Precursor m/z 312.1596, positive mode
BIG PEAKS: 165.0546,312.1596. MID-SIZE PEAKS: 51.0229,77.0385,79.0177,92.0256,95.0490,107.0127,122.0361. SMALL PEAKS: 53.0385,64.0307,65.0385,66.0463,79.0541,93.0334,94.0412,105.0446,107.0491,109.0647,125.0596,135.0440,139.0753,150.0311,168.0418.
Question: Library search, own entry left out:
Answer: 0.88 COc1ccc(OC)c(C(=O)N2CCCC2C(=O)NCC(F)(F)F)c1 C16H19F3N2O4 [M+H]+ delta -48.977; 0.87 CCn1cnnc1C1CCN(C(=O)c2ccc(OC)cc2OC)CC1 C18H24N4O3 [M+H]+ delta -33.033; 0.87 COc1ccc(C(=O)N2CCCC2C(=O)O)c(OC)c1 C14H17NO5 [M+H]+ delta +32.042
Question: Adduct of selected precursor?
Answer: [M+H]+
Question: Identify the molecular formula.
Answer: C19H21NO3
Question: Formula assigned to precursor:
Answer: C19H22NO3+
Question: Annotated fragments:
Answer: 165.0546 C9H9O3+, 122.0361 C7H6O2+, 95.0490 C6H7O+, 92.0256 C6H4O+, 77.0385 C6H5+
Question: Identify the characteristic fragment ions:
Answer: 135.0440 = methylenedioxybenzyl or methoxybenzoyl, 77.0385 = phenyl
Question: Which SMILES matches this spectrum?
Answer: COc1ccc(C(=O)Nc2cccc3c2CCCC3)c(OC)c1
Question: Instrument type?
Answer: Orbitrap ID-X, MSn scans merged into one pseudo-MS2
Question: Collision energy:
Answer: stepped or merged NCE 15/20/40/45/60
